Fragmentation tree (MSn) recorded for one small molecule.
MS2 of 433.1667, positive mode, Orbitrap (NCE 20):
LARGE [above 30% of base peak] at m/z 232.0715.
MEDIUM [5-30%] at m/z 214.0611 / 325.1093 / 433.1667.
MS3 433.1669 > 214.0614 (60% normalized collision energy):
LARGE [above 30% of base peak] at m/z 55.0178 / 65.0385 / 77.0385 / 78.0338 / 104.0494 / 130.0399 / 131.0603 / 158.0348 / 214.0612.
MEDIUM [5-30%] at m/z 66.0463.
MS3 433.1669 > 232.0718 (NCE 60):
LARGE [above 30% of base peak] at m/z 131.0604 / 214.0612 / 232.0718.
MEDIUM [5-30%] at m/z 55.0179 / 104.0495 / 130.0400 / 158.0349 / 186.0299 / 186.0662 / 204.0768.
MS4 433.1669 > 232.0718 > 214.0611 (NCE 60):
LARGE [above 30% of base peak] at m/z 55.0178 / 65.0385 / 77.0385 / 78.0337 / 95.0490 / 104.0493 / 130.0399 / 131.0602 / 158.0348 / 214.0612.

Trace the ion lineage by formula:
C24H22FN4O3+ -(C13H14FNO)-> C11H8N3O2+
What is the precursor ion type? [M+H]+. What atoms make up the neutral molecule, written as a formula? C24H21FN4O3. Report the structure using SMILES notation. c1cc(NC(=O)c2cnn3c2NC2=C(C(=O)CCC2)C3c2ccc(OC)cc2)ccc1F. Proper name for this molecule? N-(4-FLUOROPHENYL)-9-(4-METHOXYPHENYL)-8-OXO-4H,5H,6H,7H,8H,9H-PYRAZOLO[3,2-B]QUINAZOLINE-3-CARBOXAMIDE.
